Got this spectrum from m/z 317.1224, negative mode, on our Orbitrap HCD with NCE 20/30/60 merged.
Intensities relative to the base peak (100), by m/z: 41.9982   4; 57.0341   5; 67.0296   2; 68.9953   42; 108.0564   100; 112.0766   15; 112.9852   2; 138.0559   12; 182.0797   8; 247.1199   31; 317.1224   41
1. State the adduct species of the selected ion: [M-H]-
2. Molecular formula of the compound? C13H17F3N4O2
3. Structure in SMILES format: Cc1nccc(NC(=O)N2CCCC(O)(C(F)(F)F)CC2)n1
